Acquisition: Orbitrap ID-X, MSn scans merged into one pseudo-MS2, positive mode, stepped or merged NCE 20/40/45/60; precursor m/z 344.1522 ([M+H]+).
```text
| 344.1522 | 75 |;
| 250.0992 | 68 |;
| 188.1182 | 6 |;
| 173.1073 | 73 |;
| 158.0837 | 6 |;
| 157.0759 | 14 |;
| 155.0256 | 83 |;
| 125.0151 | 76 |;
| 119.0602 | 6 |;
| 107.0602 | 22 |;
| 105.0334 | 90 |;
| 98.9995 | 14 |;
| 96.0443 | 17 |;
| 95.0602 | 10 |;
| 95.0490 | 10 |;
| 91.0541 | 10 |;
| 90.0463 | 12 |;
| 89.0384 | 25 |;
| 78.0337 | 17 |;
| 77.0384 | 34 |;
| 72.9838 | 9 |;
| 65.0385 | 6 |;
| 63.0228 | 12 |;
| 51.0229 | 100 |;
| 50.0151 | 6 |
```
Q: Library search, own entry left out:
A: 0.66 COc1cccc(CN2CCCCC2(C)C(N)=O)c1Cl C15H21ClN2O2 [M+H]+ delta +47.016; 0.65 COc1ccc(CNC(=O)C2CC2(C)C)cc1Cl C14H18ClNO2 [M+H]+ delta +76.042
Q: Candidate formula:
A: C19H22ClN3O
Q: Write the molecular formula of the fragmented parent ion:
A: C19H23ClN3O+
Q: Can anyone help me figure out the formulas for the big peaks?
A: 173.1073 C11H13N2+; 155.0256 C8H8ClO+; 125.0151 C7H6Cl+; 105.0334 C7H5O+; 51.0229 C4H3+
Q: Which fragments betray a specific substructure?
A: 125.0151 = chlorobenzyl, 77.0384 = phenyl
Q: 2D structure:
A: n1ccccc1N1CC2CCN(Cc3cccc(OC)c3Cl)C2C1
